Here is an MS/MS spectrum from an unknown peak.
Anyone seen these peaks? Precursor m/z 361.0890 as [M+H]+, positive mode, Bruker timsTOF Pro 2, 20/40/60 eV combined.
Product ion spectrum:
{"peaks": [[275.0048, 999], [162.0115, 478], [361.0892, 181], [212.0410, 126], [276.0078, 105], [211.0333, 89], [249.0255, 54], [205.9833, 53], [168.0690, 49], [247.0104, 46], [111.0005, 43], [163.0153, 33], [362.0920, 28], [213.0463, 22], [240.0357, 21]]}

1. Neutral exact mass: 360.0812
2. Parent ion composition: C17H18ClN4OS+
3. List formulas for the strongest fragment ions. 275.0048 C13H8ClN2OS+; 249.0255 C12H10ClN2S+; 247.0104 C12H8ClN2S+; 212.0410 C12H8N2S+; 211.0333 C12H7N2S+; 162.0115 C7H4N3S+
4. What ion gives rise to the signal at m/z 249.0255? C12H10ClN2S+
5. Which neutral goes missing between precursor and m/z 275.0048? C4H10N2
6. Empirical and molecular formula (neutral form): C17H17ClN4OS
7. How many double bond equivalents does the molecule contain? 11
8. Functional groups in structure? amide; primary amine; benzene ring; pyrrolidine; thiophene; pyrazole; aryl chloride
9. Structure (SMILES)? Cc1nn(-c2ccccc2Cl)c2sc(C(=O)N3CCC(N)C3)cc12
